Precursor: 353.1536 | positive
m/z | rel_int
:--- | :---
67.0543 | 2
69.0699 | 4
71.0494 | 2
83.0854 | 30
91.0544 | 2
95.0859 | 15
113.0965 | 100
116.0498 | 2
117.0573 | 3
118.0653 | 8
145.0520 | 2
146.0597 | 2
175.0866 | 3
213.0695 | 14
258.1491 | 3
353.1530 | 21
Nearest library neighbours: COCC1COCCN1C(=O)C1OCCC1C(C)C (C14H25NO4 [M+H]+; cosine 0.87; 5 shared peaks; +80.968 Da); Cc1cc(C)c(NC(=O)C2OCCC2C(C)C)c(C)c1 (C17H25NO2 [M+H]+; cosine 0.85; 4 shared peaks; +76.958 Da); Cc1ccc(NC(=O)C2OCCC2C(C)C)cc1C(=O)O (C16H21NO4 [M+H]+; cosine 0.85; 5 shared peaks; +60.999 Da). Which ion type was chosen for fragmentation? [M+H]+. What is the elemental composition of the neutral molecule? C17H24N2O4S. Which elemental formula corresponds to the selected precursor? C17H25N2O4S+. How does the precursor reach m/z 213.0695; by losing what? C8H12O2. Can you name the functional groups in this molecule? amide, sulfonamide, benzene ring. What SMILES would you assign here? CNS(=O)(=O)c1ccc2c(c1)N(C(=O)C1OCCC1C(C)C)CC2. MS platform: Bruker timsTOF Pro 2. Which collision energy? 20/40/60 eV combined. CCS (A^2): 185.2.
